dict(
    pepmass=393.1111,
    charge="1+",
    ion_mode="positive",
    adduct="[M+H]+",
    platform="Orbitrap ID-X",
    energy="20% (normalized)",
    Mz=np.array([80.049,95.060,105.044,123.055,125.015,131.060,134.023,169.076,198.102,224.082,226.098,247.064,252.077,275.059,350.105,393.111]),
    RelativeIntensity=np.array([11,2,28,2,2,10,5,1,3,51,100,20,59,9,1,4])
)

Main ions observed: 252.077 C14H10N3O2+; 247.064 C13H12ClN2O+; 226.098 C13H12N3O+; 224.082 C13H10N3O+; 198.102 C12H12N3+; 131.060 C8H7N2+; 105.044 C6H5N2+; 80.049 C5H6N+
Based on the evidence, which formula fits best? C21H17ClN4O2
Connectivity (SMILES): c1(-c2noc(Cn3cccc3C(=O)NCc3cccc(Cl)c3)n2)ccccc1
